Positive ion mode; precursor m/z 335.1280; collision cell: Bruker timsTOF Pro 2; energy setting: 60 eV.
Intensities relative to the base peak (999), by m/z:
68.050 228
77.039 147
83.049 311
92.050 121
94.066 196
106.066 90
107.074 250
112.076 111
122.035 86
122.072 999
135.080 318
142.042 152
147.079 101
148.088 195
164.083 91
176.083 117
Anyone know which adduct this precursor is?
[M+H]+
Parent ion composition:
C16H20ClN4O2+
m/z 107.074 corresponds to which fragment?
C7H9N+
To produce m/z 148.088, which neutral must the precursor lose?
C8H10ClNO2
Substructure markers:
77.039 = phenyl
Formula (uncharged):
C16H19ClN4O2
Structure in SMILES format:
c1cc(NC(=O)Cc2nnc(C3CCOCC3)[nH]2)cc(Cl)c1C
